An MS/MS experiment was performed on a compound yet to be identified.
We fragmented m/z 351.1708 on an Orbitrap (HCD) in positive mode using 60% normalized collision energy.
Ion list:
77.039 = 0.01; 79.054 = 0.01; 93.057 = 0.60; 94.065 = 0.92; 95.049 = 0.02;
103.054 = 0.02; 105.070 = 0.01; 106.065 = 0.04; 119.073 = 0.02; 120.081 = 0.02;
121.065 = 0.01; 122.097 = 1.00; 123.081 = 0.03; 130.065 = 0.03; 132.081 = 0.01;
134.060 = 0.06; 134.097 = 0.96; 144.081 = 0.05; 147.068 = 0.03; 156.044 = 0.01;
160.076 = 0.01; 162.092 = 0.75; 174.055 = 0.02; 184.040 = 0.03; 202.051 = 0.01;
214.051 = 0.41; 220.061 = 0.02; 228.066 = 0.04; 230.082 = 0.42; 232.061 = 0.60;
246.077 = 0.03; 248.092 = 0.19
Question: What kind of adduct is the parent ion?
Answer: [M+H]+
Question: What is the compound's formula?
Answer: C21H22N2O3
Question: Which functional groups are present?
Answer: amide, phenol, benzene ring, pyridine
Question: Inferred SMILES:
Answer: CCc1cccc2c1c(O)c(C(=O)N(CC)c1ccccc1)c(=O)n2C
Question: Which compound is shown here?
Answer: Paquinimod
